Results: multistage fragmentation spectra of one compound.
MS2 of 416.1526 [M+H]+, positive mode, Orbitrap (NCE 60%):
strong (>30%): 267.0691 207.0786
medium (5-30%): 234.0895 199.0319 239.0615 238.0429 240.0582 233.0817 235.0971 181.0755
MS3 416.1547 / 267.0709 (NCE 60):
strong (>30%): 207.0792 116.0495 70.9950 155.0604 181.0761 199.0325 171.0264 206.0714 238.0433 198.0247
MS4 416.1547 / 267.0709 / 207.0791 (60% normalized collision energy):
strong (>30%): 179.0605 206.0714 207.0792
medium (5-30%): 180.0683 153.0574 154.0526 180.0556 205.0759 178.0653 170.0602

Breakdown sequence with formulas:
C23H22N5OS+, minus C9H11NO gives C14H11N4S+
Question: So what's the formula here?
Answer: C23H21N5OS
Question: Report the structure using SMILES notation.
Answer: Cc1ccc(NC(=O)CSc2ccc(-c3ccc(-n4cccn4)cc3)nn2)c(C)c1
